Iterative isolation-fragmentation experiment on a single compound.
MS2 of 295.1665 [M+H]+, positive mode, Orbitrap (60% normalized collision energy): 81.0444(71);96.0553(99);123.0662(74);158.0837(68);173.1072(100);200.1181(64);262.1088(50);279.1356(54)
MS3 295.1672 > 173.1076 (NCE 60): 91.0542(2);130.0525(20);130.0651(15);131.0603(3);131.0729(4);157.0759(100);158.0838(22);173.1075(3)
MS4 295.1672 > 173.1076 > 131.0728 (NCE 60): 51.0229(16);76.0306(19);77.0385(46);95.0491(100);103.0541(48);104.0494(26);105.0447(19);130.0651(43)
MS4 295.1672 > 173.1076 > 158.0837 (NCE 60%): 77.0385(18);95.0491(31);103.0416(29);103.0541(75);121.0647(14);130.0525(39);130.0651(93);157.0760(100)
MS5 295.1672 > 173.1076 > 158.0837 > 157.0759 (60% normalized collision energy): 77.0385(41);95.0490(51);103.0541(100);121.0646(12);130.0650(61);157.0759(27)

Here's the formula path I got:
C16H19N6+ -(C5H6N4)-> C11H13N2+ -(C2H4N)-> C9H9N+
C16H19N6+ -(C5H6N4)-> C11H13N2+ -(CH3)-> C10H10N2+ -(H)-> C10H9N2+
- Determine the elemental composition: C16H18N6
- Assigned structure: CC(C)c1ccc2ncnc(NCc3nccc(N)n3)c2c1
